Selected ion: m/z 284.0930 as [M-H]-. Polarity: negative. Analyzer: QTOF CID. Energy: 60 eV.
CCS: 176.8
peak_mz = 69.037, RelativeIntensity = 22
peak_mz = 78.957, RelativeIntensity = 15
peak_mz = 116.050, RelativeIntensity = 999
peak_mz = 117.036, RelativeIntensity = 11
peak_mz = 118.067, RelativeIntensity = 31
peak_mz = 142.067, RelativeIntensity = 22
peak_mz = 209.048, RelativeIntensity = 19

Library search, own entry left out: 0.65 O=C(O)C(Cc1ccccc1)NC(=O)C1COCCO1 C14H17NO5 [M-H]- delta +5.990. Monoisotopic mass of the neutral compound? 285.1001. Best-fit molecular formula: C16H15NO4. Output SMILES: CCc1ccc(C(=O)N2CCc3cc(C(=O)O)ccc32)o1. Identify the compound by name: 1-(5-ethylfuran-2-carbonyl)-2,3-dihydro-1H-indole-5-carboxylic acid.
